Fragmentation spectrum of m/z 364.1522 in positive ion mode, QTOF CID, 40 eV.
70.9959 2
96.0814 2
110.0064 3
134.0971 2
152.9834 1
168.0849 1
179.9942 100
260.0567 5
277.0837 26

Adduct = [M+H]+
Candidate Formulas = C15H26FN3O2S2 (-0.3 ppm), C15H18FN7O3 (-1.6 ppm), C18H25N3OS2 (+2.8 ppm), C16H16F3N7 (+8.2 ppm), C17H24F3NO2S (-8.4 ppm); 79 CHNOPSFCl formulas within 10 ppm
Formula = C18H25N3OS2
Fragments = 277.0837 C14H17N2S2+, 260.0567 C14H14NS2+, 179.9942 C8H6NS2+
Rdbe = 8
Groups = amide; secondary amine; thiophene; thiazole
Name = N-propyl-1-({[2-(thiophen-3-yl)-1,3-thiazol-4-yl]methyl}amino)cyclohexane-1-carboxamide
Smiles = CCCNC(=O)C1(NCc2csc(-c3ccsc3)n2)CCCCC1
